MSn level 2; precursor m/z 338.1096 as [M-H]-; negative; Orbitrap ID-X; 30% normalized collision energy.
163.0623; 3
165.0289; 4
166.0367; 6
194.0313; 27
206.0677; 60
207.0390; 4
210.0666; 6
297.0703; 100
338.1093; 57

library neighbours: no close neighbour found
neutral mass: 339.1179
candidate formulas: C11H22ClF4N3S (+2.9 ppm), C13H17N5O6 (-3.0 ppm), C9H19ClFN9S (+3.6 ppm), C17H23ClNO2P (+4.1 ppm), C8H21Cl2F2N7O (+4.7 ppm); 31 CHNOPSFCl formulas within 5 ppm
formula: C13H17N5O6
precursor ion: C13H16N5O6-
class: Nucleosides, nucleotides, and analogues > Purine nucleosides
groups: alcohol; imidazole; pyrimidine
smiles: O1C(CO)C(O)C(O)C1n1c(=O)n(CC=C)c2c(=O)nc(N)[nH]c21
name: 2-amino-9-[(2R,3R,4S,5R)-3,4-dihydroxy-5-(hydroxymethyl)oxolan-2-yl]-6-hydroxy-7-prop-2-enylpurin-8-one
